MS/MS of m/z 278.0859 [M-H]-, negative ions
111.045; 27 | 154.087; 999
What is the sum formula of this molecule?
C14H17NO3S
Candidate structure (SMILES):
O=C(Cc1ccsc1)N1CC2CCCC2(C(=O)O)C1
Instrument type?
Bruker timsTOF Pro 2
Which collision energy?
40 eV
CCS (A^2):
168.9
